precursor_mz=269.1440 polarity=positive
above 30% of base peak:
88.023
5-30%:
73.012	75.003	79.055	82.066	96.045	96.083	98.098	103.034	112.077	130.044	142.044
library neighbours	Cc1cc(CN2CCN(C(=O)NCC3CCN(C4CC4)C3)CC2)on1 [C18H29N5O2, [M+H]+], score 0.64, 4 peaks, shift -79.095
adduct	[M+H]+
neutral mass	268.1358
formula	C12H20N4OS
precursor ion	C12H21N4OS+
fragments	142.044 C5H8N3S+, 130.044 C4H8N3S+, 112.077 C6H10NO+, 96.045 C5H6NO+, 82.066 C5H8N+
smiles	CCc1nsc(NC2C(=O)NCC2(CC)CC)n1
instrument	Bruker timsTOF Pro 2
collision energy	60 eV
ccs	162.0
